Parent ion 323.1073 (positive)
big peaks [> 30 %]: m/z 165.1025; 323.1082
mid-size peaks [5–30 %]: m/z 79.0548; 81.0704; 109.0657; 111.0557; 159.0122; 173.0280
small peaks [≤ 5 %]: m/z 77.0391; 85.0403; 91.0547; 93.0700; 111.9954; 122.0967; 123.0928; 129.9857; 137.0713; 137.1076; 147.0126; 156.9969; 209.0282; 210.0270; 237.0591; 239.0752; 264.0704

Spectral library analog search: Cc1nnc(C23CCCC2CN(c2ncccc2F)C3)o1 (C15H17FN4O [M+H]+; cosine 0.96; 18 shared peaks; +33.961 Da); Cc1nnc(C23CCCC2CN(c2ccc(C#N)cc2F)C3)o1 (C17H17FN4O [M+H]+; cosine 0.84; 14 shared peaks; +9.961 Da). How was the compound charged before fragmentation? [M+H]+. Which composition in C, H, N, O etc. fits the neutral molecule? C15H16ClFN4O. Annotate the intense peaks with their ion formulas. 173.0280 C7H7ClFN2+, 165.1025 C9H13N2O+, 159.0122 C6H5ClFN2+, 111.0557 C5H7N2O+, 81.0704 C6H9+. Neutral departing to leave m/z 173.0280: C8H10N2O. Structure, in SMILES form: Cc1nnc(C23CCCC2CN(c2ncc(Cl)cc2F)C3)o1. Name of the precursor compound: 2-[(3aR,6aR)-3a-(5-methyl-1,3,4-oxadiazol-2-yl)-octahydrocyclopenta[c]pyrrol-2-yl]-5-chloro-3-fluoropyridine. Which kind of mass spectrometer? Bruker timsTOF Pro 2. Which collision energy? 20/40/60 eV combined. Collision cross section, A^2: 168.7.
